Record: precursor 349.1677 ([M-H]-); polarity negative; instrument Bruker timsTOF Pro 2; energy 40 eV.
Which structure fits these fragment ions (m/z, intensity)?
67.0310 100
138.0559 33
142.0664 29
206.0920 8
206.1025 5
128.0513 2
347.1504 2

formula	C20H22N4O2
groups	amide; alcohol; nitrile; benzene ring; pyrazole
smiles	N#Cc1cccc(C2(C(=O)NC3CC(Cn4cccn4)CC3O)CC2)c1
